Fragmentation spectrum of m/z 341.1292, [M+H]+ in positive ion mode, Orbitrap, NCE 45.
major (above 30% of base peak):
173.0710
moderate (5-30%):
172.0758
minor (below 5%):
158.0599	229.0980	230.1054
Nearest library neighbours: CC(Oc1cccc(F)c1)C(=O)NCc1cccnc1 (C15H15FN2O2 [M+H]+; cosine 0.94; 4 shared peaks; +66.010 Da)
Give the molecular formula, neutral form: C19H17FN2O3
Which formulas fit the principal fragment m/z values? 230.1054 C13H14N2O2+, 173.0710 C10H9N2O+
Which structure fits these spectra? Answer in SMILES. CC(Oc1ccccc1F)C(=O)NCc1cncc(-c2ccco2)c1
